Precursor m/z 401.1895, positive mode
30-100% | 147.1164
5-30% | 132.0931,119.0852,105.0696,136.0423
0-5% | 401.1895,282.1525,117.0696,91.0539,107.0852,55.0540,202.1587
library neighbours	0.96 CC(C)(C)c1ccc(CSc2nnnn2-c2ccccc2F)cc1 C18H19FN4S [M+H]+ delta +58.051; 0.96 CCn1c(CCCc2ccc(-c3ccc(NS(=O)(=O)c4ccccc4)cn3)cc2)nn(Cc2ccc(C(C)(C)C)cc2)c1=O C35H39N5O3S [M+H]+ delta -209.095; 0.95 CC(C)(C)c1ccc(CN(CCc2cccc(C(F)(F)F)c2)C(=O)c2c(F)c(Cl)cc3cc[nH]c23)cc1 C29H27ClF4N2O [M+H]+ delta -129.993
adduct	[M+H]+
formula	C22H28N2O3S
diagnostic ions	91.0539 = benzyl/tropylium
smiles	CC(C)(C)c1ccc(CN(C(=O)Nc2ccccc2)C2CCS(=O)(=O)C2)cc1
instrument	Orbitrap ID-X
collision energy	stepped or merged NCE 15/20/60
